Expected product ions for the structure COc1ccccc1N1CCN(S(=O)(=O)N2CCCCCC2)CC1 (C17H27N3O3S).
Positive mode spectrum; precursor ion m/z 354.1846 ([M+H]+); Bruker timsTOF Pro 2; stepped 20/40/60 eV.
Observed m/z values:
**over 30%** 150.0921 [C9H12NO+],191.1185 [C11H15N2O+],354.1851 [C17H28N3O3S+]
**5 to 30%** 134.0608 [C8H8NO+],135.0686 [C8H9NO+],255.0799 [C11H15N2O3S+]
**up to 5%** 137.0826 [C8H11NO+]
